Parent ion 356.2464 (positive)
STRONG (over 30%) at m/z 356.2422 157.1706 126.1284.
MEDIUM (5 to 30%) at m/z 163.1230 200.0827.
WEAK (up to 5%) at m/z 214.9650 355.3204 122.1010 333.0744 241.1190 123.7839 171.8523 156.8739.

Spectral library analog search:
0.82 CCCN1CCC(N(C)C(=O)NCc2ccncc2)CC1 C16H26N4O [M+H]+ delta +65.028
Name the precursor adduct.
[M+H]+
Neutral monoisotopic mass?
355.2372
Formula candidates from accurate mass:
C12H31ClFN9 (+4.6 ppm), C20H29N5O (+5.4 ppm), C22H30FN3 (-9.2 ppm), C17H35F2NO2S (+9.8 ppm); 18 CHNOPSFCl formulas within 10 ppm
What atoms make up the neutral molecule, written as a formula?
C20H29N5O
Please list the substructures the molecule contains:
tertiary amine, urea, benzene ring, piperidine, imidazole
Structure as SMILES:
CCN1CCC(N(C)C(=O)NCc2ccccc2-n2ccnc2)C(C)C1
Instrument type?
Bruker timsTOF Pro 2
Which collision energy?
20 eV
CCS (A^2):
194.6
